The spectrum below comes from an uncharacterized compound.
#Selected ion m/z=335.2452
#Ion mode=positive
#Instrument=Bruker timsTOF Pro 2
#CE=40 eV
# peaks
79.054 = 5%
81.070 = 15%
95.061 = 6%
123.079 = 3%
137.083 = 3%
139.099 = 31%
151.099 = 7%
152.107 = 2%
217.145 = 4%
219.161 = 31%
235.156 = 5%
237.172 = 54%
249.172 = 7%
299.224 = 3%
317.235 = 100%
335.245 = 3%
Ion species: [M+H]+
Computed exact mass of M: 334.2369
Identify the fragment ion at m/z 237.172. C12H21N4O+
Which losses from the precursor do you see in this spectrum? H2O (water) to 317.235
Elemental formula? C18H30N4O2
Functional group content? alcohol; aniline nitrogen; pyrimidine
Deduced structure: CN(CC1(O)CCCC1)c1cc(N(C)CC2(O)CCCC2)ncn1
